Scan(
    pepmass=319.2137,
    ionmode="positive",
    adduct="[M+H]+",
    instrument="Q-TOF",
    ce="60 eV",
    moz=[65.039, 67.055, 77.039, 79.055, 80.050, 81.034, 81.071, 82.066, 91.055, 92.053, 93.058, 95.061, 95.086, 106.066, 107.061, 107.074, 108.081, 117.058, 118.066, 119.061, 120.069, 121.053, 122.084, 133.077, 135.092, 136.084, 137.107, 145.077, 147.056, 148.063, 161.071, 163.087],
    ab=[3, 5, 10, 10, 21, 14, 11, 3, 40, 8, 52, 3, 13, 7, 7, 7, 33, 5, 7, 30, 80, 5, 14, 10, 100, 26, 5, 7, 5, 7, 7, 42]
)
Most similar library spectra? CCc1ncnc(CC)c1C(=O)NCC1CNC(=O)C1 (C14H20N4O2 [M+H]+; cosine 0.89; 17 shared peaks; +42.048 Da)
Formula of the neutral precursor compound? C17H26N4O2
Product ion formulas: 135.092 C8H11N2+; 120.069 C7H8N2+; 93.058 C6H7N+
Proposed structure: CCc1ncnc(CC)c1C(=O)NCC1CCC(C(N)=O)CC1
